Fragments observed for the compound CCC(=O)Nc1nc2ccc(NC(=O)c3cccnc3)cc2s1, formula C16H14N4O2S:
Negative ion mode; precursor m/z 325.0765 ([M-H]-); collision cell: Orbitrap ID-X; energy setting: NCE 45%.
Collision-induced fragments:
strong (>30%): 269.0496
medium (5-30%): 190.0074 242.0387
weak (<5%): 164.0284
